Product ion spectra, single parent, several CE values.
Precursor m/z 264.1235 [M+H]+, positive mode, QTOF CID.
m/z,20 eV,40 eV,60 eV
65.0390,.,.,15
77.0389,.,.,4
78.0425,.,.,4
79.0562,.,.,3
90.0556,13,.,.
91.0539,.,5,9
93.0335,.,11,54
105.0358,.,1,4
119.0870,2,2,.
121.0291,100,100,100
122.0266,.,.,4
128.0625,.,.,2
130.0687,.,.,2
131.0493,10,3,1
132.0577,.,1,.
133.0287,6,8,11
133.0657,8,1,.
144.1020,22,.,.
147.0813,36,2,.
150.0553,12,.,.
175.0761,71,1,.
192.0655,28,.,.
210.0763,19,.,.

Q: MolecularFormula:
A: C14H17NO4
Q: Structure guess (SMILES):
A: O=C(O)CCNC(=O)c1ccccc1OCC1CC1
